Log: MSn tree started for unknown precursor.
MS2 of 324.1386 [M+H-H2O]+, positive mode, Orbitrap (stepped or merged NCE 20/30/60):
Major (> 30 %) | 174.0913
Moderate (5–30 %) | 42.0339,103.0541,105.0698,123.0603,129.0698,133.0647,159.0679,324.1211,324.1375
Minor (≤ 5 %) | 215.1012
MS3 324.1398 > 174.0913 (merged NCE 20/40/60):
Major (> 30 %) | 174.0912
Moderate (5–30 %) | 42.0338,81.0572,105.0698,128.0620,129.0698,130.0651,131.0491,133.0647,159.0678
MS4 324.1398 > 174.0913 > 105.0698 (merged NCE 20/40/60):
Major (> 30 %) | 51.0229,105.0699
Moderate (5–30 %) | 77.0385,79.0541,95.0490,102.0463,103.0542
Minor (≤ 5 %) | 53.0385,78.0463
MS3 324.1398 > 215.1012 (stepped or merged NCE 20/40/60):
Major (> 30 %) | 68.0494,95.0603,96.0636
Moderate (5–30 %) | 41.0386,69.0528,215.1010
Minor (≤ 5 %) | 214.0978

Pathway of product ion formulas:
C20H19FNO2+ -(C9H7FO)-> C11H12NO+ -(C3H3NO)-> C8H9+
1. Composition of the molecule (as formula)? C20H20FNO3
2. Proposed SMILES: CC(O)(CNC(=O)CCc1ccccc1F)c1cc2ccccc2o1
